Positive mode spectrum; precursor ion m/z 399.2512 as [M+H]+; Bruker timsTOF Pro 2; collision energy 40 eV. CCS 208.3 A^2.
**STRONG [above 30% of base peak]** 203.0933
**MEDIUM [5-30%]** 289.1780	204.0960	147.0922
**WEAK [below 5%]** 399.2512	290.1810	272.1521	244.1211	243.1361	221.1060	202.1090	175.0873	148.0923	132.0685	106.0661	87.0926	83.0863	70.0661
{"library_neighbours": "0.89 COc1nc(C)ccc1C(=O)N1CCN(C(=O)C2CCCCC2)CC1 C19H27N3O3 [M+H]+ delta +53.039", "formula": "C21H30N6O2", "name": "N-(1-cyclohexanecarbonylpyrrolidin-3-yl)-1',3',5'-trimethyl-1H,1'H-[3,4'-bipyrazole]-5-carboxamide", "smiles": "Cc1nn(C)c(C)c1-c1cc(C(=O)NC2CCN(C(=O)C3CCCCC3)C2)[nH]n1"}
